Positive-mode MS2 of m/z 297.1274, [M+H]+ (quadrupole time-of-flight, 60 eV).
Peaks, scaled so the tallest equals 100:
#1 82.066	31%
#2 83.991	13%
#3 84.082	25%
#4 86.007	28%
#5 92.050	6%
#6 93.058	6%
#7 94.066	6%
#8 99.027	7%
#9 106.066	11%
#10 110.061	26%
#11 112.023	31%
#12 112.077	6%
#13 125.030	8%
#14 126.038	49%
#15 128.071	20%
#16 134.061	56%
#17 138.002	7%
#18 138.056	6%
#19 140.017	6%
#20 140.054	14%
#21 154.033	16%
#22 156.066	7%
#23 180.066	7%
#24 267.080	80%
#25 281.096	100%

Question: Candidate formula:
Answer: C14H20N2O3S
Question: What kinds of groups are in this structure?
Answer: carboxylic acid; amide; piperidine; thiazole
Question: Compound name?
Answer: 1-(2-tert-butyl-1,3-thiazole-5-carbonyl)piperidine-4-carboxylic acid
Question: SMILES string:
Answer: CC(C)(C)c1ncc(C(=O)N2CCC(C(=O)O)CC2)s1
